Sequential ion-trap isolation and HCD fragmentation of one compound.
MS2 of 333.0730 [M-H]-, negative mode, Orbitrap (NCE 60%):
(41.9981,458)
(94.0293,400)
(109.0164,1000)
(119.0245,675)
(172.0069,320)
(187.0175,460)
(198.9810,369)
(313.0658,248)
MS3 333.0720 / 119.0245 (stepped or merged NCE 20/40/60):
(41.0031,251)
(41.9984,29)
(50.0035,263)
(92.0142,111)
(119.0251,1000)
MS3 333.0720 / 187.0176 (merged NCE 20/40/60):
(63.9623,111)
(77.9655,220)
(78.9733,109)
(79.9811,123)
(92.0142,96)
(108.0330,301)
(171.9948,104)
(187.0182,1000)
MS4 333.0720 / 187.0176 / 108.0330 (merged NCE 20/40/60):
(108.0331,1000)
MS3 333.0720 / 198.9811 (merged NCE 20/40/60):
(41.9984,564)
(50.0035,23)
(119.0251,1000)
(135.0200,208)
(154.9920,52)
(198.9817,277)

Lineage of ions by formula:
C13H15F2N2O4S-, minus C7H8F2O gives C6H7N2O3S-
C13H15F2N2O4S-, minus C7H12F2 gives C6H3N2O4S-
{"formula": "C13H16F2N2O4S", "smiles": "N(C(=O)C1CCC(F)(F)CC1)S(=O)(=O)c1ccc(OC)nc1"}
